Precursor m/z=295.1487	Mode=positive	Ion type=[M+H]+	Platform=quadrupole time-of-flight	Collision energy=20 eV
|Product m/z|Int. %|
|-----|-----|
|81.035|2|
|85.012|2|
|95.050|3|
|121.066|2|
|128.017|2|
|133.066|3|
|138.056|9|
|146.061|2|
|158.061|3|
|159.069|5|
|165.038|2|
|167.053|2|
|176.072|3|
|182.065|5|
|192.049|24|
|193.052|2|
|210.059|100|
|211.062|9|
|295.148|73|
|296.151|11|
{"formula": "C15H22N2O2S", "smiles": "O=C(NCC1CSC1)c1ccc(CN2CCCCC2)o1"}
